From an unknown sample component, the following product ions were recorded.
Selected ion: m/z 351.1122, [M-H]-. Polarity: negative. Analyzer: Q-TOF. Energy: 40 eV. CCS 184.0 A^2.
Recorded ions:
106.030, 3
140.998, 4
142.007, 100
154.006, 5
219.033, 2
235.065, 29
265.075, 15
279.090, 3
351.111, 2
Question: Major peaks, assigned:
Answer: 265.075 C13H14ClN2O2-, 235.065 C12H12ClN2O-, 154.006 C7H5ClNO-, 142.007 C6H5ClNO-
Question: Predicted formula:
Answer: C17H21ClN2O4
Question: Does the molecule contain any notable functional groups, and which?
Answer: lactone, amide, phenol, tertiary amine, benzene ring, piperidine, aryl chloride
Question: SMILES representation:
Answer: CC1CC(N2CCC(C(=O)Nc3cc(Cl)ccc3O)CC2)C(=O)O1
